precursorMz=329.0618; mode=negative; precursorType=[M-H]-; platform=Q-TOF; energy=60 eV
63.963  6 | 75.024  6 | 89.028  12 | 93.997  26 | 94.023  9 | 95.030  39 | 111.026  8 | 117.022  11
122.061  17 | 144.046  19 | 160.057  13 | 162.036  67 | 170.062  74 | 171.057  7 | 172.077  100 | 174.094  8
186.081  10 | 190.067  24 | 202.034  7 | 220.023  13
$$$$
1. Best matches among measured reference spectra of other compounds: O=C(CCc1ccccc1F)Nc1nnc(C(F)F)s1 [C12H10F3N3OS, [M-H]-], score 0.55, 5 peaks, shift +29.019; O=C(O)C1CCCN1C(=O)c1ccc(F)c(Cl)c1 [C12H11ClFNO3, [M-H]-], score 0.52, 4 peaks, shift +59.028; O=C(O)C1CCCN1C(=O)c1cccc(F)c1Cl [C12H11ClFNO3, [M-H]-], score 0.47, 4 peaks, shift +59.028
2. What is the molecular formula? C13H15FN2O5S
3. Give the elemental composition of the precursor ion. C13H14FN2O5S-
4. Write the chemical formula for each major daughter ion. 190.067 C11H9FNO-, 172.077 C11H10NO-, 162.036 C9H5FNO-, 160.057 C10H7FN-, 144.046 C9H6NO-, 117.022 C7H3NO-, 95.030 C6H4F-, 93.997 CH4NO2S-
5. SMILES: CNS(=O)(=O)c1cc(C(=O)N2CCCC2C(=O)O)ccc1F
